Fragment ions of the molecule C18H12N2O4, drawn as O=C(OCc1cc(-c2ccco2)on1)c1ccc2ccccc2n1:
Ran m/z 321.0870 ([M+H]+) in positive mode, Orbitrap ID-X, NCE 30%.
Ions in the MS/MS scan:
95.013 6
120.044 2 C7H6NO+
128.049 10 C9H6N+
146.060 100 C9H8NO+
156.044 3 C10H6NO+
174.055 27 C10H8NO2+
321.086 7 C18H13N2O4+
